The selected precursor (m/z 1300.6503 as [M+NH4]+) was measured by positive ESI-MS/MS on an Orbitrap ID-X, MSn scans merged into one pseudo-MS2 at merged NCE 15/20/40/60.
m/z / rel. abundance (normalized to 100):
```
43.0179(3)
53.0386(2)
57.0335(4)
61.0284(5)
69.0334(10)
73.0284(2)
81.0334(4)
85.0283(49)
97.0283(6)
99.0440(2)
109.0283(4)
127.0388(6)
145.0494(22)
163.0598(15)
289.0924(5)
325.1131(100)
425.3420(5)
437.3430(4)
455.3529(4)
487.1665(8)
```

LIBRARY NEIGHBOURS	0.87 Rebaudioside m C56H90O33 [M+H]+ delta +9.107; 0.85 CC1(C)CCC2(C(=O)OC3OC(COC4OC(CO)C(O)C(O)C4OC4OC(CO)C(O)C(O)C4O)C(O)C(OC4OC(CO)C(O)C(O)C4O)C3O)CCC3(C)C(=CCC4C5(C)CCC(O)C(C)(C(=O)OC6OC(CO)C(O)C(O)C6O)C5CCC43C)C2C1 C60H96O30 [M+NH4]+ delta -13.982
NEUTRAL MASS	1282.6194
FORMULA	C60H98O29
FRAGMENTS	325.1131 C12H21O10+; 163.0598 C6H11O5+; 145.0494 C6H9O4+; 85.0283 C4H5O2+; 69.0334 C4H5O+
RDBE	12
CLASS	Terpene glycosides
SMILES	OC1C(OCC2OC(OC3C(O)C(CO)OC(OC4C(O)C(CO)OC(OC5C(O)C(CO)OC(OC6CCC7(C)C(CCC8(C)C7CC=C7C9CC(C)(C)C(O)CC9(C(=O)O)CCC78C)C6(C)C)C5O)C4O)C3O)C(O)C(O)C2O)OC(CO)C(O)C1O
